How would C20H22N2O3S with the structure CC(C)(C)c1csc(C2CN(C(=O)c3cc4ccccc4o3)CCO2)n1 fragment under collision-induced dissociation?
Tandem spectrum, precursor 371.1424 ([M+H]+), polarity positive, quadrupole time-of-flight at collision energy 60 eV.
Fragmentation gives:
M/Z | 89.0397 | 113.0426 | 116.0505 | 131.0500 | 144.0454 | 145.0292 | 154.0693 | 167.0406 | 182.0646 | 195.0959 | 254.0647 | 255.0723 | 266.0650 | 267.0715 | 268.0799 | 270.0956 | 282.0953
Relative intensity | 41 | 2 | 6 | 3 | 62 | 100 | 5 | 2 | 10 | 5 | 3 | 8 | 3 | 2 | 10 | 3 | 3
Collision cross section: 186.5
